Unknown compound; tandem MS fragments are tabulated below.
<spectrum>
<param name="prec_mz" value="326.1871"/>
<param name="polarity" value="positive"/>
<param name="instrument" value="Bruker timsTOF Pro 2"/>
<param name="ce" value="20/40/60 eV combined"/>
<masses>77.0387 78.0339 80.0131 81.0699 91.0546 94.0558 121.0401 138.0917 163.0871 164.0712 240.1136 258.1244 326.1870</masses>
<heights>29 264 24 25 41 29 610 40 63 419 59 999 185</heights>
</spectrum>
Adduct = [M+H]+
Neutral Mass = 325.1790
Precursor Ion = C19H24N3O2+
Fragments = 258.1244 C14H16N3O2+; 240.1136 C14H14N3O+; 164.0712 C9H10NO2+; 163.0871 C9H11N2O+; 138.0917 C8H12NO+; 121.0401 C6H5N2O+; 78.0339 C5H4N+
Formula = C19H23N3O2
Rdbe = 10
Groups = amide, pyridine
Smiles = O=C(c1noc2c1CCCCC2)N(c1ccccn1)C1CCCC1
